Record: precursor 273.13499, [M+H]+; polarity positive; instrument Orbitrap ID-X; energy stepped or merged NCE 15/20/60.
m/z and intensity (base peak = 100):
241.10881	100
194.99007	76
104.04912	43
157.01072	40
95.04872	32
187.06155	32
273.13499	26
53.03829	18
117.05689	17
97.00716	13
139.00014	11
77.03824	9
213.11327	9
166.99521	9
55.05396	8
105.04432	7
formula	C14H16N4O2
smiles	COC(C(=O)Nc1cn(-c2ccccc2)nn1)C1CC1
